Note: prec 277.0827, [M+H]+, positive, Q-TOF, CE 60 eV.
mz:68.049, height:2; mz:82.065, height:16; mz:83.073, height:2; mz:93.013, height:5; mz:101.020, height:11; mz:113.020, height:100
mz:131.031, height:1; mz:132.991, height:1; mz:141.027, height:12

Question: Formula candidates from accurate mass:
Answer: C19H10F2 (+1.3 ppm), C11H14F2N2O2S (+3.7 ppm), C9H16F3O4P (+5.8 ppm), C11H9FN6O2 (-6.1 ppm), C13H15ClF2O2 (+9.3 ppm); 40 CHNOPSFCl formulas within 10 ppm
Question: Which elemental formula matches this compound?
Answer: C11H14F2N2O2S
Question: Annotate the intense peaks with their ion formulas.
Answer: 113.020 C6H3F2+, 93.013 C6H2F+, 82.065 C5H8N+
Question: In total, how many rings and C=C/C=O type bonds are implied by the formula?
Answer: 5
Question: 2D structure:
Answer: NCC1CCN(S(=O)(=O)c2cc(F)ccc2F)C1
Question: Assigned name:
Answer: 1-[1-(2,5-difluorobenzenesulfonyl)pyrrolidin-3-yl]methanamine
